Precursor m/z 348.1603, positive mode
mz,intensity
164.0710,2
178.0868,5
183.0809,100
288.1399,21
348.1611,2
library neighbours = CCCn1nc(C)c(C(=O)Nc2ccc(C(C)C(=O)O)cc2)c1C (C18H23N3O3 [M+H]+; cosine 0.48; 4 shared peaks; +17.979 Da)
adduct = [M+H]+
formula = C22H21NO3
fragments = 288.1399 C20H18NO+; 183.0809 C13H11O+; 178.0868 C10H12NO2+
smiles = O=C(O)CCc1ccc(NCc2cccc(Oc3ccccc3)c2)cc1
instrument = Orbitrap ID-X
collision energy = 20% (normalized)
